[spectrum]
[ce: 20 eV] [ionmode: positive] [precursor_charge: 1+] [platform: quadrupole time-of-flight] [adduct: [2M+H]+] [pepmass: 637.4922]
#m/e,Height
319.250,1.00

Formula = C18H30N4O
Fragments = 319.250 C18H31N4O+
